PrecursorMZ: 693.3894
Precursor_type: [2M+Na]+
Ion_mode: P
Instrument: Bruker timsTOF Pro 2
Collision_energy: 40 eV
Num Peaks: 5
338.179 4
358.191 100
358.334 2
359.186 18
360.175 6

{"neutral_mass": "335.2009", "formula": "C18H26FN3O2"}
